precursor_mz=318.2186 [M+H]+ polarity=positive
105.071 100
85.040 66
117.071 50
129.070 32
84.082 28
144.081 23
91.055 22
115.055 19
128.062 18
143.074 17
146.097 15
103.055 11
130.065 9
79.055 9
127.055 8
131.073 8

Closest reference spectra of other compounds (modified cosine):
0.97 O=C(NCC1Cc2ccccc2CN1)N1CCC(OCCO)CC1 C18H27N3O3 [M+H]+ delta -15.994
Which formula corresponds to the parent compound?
C18H27N3O2
Ion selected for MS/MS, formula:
C18H28N3O2+
Major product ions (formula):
129.070 C10H9+; 117.071 C9H9+; 105.071 C8H9+; 85.040 C3H5N2O+; 84.082 C5H10N+
Proposed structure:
CCOC1CCN(C(=O)NCC2Cc3ccccc3CN2)CC1
Instrument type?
Bruker timsTOF Pro 2
Which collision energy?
60 eV
Collision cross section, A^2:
182.0
